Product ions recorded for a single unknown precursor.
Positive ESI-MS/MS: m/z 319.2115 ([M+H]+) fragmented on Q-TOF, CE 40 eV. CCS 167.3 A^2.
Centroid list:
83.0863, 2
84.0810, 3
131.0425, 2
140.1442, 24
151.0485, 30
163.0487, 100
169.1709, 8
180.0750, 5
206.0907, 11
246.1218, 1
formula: C15H25F3N4
smiles: CC1(C)CC(NCc2nccn2CC(F)(F)F)CC(C)(C)N1
